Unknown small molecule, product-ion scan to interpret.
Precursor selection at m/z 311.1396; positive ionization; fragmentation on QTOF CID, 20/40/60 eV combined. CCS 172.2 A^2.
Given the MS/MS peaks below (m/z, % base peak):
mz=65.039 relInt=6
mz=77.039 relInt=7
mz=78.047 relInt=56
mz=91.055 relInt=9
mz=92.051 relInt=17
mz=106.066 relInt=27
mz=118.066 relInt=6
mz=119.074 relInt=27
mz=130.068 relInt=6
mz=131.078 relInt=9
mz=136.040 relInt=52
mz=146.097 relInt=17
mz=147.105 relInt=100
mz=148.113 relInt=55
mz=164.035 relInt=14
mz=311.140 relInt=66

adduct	[M+H]+
formula	C18H18N2O3
smiles	O=C(Cc1ccccc1[N+](=O)[O-])Nc1cccc2c1CCCC2
name	2-(2-nitrophenyl)-N-(5,6,7,8-tetrahydronaphthalen-1-yl)acetamide
